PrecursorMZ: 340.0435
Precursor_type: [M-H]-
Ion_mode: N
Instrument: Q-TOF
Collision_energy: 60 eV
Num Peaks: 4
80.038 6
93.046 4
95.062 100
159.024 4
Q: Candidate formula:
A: C13H15N3O4S2
Q: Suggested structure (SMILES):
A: Cc1c(S(=O)(=O)N2CCc3sccc3C2C(=O)O)cnn1C
